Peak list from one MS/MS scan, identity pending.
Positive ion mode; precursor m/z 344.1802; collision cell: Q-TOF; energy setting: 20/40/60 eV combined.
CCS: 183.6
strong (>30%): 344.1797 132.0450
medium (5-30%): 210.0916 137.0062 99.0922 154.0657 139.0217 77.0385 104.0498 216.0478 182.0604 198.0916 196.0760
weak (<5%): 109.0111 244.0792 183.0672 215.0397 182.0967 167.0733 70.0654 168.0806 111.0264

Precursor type [M+H]+; M(neutral) = 344.1802 - 1.0073 = 343.1729 Da.
We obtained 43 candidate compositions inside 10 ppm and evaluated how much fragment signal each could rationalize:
C11H27ClFN7S +2.3 ppm, 76%
C19H25N3OS +3.2 ppm, 100%
C21H23F2NO -5.4 ppm, 81%
C16H21N7O2 -8.0 ppm, 80%
C21H23F2NO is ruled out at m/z 99.0922, a fragment that C19H25N3OS explains as C5H11N2+.
C19H25N3OS explains the most fragment signal, so it is taken as the formula (+3.2 ppm, 9 rings plus double bonds).
Fragment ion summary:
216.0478 C12H10NOS+, loss of C7H16N2
154.0657 C11H8N+, loss of C8H18N2OS
139.0217 C7H7OS+, loss of C12H19N3
137.0062 C7H5OS+, loss of C12H21N3
132.0450 C8H6NO+, loss of C11H20N2S
109.0111 C6H5S+, loss of C13H21N3O
104.0498 C7H6N+, loss of C12H20N2OS
99.0922 C5H11N2+, loss of C14H15NOS
77.0385 C6H5+, loss of C13H21N3OS; phenyl
Annotation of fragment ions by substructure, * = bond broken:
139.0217 *C(=O)c1sccc1CC
137.0062 *C(=O)c1sccc1CC
132.0450 *Cc1cccc(NC(*)=O)c1
109.0111 *c1sccc1CC
Compound: 3-ethyl-N-{3-[(4-methylpiperazin-1-yl)methyl]phenyl}thiophene-2-carboxamide. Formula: C19H25N3OS. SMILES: CCc1ccsc1C(=O)Nc1cccc(CN2CCN(C)CC2)c1.
